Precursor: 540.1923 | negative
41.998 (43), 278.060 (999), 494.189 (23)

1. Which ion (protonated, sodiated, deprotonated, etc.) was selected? [M+HCOO]-
2. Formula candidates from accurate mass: C25H29N5O4S (+0.1 ppm), C15H36ClFN7O4PS (-3.8 ppm), C24H32F2N3O2PS (+4.1 ppm); 143 CHNOPSFCl formulas within 5 ppm
3. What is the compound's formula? C25H29N5O4S
4. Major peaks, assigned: 278.060 C12H12N3O3S-; 41.998 CNO-
5. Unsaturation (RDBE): 14
6. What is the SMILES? O=C(NCCCN1CCCc2ccccc21)c1nnc(-c2ccc(S(=O)(=O)N3CCCC3)cc2)o1
7. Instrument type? Orbitrap ID-X
8. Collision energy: NCE 20
